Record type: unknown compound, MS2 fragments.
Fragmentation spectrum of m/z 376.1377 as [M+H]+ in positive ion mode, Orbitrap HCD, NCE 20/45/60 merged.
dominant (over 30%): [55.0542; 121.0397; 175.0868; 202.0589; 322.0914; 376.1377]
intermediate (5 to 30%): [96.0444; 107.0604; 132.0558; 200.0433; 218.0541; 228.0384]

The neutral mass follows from [M+H]+ as 376.1377 - 1.0073 = 375.1304 Da.
At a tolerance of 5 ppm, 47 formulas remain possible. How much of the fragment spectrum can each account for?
C12H18FN7O6 +0.4 ppm, 100%
C18H16F3N5O -0.7 ppm, 100%
C13H22N5O6P -0.9 ppm, 100%
C14H22ClN5O5 -1.4 ppm, 100%
Equal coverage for C18H16F3N5O and C12H18FN7O6 in the MS/MS; the formula we report is C18H16F3N5O (-0.7 ppm, RDBE 12).
Fragment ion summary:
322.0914 C14H11F3N5O+, loss of C4H6
228.0384 C9H5F3N3O+, loss of C9H12N2
202.0589 C8H7F3N3+, loss of C10H10N2O
200.0433 C8H5F3N3+, loss of C10H12N2O
175.0868 C10H11N2O+, loss of C8H6F3N3
132.0558 C7H6N3+, loss of C11H11F3N2O
121.0397 C6H5N2O+, loss of C12H12F3N3
96.0444 C5H6NO+, loss of C13H11F3N4
55.0542 C4H7+, loss of C14H10F3N5O
Here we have N-(cyclopropylmethyl)-1-methyl-N-(pyridin-3-yl)-2-(trifluoromethyl)-1H-imidazo[4,5-c]pyridine-7-carboxamide, C18H16F3N5O, whose SMILES is Cn1c(C(F)(F)F)nc2cncc(C(=O)N(CC3CC3)c3cccnc3)c21.
